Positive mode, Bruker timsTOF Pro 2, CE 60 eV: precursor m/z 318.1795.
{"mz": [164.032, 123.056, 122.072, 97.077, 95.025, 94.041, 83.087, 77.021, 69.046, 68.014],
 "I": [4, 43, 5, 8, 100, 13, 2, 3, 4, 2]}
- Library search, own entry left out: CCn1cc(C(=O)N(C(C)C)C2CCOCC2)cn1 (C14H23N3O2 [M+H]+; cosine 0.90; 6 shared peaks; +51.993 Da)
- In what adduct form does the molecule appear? [M+H]+
- Formula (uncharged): C15H22F3N3O
- Major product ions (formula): 123.056 C6H7N2O+; 97.077 C5H9N2+; 95.025 C4H3N2O+
- Inferred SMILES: CCn1cc(C(=O)N(CCC(F)(F)F)C2CCCCC2)cn1
